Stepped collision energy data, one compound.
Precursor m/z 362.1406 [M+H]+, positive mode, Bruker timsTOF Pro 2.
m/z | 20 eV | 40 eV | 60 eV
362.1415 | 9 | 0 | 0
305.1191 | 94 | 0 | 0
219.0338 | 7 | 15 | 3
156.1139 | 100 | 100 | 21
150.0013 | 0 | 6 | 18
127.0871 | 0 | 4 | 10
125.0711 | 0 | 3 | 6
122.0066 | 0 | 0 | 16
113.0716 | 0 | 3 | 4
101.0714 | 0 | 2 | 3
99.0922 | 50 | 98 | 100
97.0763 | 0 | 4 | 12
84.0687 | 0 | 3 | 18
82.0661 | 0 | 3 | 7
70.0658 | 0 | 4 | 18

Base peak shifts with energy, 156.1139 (C7H14N3O+) first, then 99.0922 (C5H11N2+) at the top of the ramp.
Product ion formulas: 305.1191 C13H17N6OS+; 219.0338 C9H7N4OS+; 156.1139 C7H14N3O+; 99.0922 C5H11N2+; 97.0763 C5H9N2+; 84.0687 C4H8N2+; 70.0658 C4H8N+
Top-ranked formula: C15H19N7O2S
Please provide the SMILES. CNC(=O)N1CCN(Cc2nnc3n(C)c(=O)c4sccc4n23)CC1
